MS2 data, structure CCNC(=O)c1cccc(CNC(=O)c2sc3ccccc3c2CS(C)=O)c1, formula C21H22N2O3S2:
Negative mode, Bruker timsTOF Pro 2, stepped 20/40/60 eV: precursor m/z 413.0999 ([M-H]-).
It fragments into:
+++ (over 30%): [203.082 [C11H11N2O2-]; 351.118 [C20H19N2O2S-]; 350.109 [C20H18N2O2S-]]
++ (5 to 30%): [147.027 [C9H7S-]; 395.089 [C21H19N2O2S2-]; 190.999 [C10H7S2-]]
+ (up to 5%): [146.019 [C9H6S-]]
